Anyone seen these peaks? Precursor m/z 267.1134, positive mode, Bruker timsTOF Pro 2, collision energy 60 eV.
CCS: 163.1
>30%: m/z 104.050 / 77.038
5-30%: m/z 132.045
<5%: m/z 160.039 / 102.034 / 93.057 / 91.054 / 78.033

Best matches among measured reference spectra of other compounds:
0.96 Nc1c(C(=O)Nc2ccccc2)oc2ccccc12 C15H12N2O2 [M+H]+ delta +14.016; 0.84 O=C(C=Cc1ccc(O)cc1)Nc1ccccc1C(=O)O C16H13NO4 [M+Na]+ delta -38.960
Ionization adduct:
[M+H]+
Mass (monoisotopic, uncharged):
266.1055
Possible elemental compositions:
C16H14N2O2 (+2.2 ppm), C10H16F2N2O4 (-6.4 ppm), C9H19FN4S2 (+9.8 ppm); 20 CHNOPSFCl formulas within 10 ppm
Suggest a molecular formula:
C16H14N2O2
Determine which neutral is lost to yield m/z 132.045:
C8H9NO
Can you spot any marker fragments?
77.038 = phenyl
Functional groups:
amide, benzene ring, furan
Structure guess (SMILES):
Cc1cccc(NC(=O)c2oc3ccccc3c2N)c1
What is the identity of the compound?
3-amino-N-(3-methylphenyl)-1-benzofuran-2-carboxamide
